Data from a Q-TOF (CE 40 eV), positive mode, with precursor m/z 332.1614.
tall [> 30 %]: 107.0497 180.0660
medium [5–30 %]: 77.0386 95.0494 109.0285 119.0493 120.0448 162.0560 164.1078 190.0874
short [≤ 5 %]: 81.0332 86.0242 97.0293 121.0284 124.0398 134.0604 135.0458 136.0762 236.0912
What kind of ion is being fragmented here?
[M+H]+
What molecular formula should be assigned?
C17H21N3O4
Calculated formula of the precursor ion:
C17H22N3O4+
Deduced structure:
Cc1cc(C)n(Cc2ccc(C(=O)NC3(CC(=O)O)CCC3)o2)n1
Compound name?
2-(1-{5-[(3,5-dimethyl-1H-pyrazol-1-yl)methyl]furan-2-amido}cyclobutyl)acetic acid
